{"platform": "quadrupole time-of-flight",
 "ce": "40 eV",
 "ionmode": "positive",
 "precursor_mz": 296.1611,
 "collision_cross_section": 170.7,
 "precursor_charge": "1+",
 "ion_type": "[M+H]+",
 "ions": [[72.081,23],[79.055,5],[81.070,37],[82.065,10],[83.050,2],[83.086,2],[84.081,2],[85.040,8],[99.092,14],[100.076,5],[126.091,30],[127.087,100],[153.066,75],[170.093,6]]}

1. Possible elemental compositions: C14H21N3O4 (+2.1 ppm), C17H20F3N (-3.3 ppm), C15H22FN3S (+6.7 ppm); 19 CHNOPSFCl formulas within 10 ppm
2. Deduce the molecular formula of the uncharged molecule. C14H21N3O4
3. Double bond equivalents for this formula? 6
4. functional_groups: carboxylic acid, urea
5. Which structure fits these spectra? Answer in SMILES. CC(C)c1cc(NC(=O)NC2CCC(C(=O)O)CC2)no1
